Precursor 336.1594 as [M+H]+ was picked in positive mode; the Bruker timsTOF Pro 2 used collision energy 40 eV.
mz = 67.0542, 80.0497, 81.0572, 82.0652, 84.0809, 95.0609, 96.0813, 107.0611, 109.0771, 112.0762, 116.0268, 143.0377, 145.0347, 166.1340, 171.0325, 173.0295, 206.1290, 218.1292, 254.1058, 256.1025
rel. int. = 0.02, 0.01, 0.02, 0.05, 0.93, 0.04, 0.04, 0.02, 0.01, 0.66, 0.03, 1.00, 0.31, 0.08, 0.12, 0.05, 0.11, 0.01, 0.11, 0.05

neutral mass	335.1513
precursor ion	C16H23ClN5O+
fragments	254.1058 C12H17ClN3O+, 171.0325 C7H8ClN2O+, 143.0377 C6H8ClN2+, 112.0762 C6H10NO+, 84.0809 C5H10N+
formula	C16H22ClN5O
rdbe	8
groups	amide, pyrrolidine, pyrazole, aryl chloride
smiles	Cc1cnn(CC2CCCN2C(=O)Cn2nc(C)c(Cl)c2C)c1
name	2-(4-chloro-3,5-dimethyl-1H-pyrazol-1-yl)-1-{2-[(4-methyl-1H-pyrazol-1-yl)methyl]pyrrolidin-1-yl}ethan-1-one
